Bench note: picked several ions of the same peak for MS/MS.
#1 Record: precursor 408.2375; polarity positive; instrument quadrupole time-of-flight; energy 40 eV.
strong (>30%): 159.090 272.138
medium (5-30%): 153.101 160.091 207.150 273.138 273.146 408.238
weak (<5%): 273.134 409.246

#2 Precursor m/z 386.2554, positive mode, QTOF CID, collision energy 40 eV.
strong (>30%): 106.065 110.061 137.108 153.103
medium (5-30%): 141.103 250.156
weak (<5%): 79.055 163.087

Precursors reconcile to 385.2483 from 408.2375 as [M+Na]+; 385.2481 from 386.2554 as [M+H]+.
1. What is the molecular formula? C21H31N5O2
2. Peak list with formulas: from the [M+Na]+ precursor, 272.138 C13H19N3NaO2+; 207.150 C12H19N2O+; 159.090 C8H12N2Na+; 153.101 C8H13N2O+
3. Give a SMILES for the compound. Cc1ccc(CN(C)C(=O)NCC2CCN(Cc3nc(C)c(C)o3)CC2)nc1
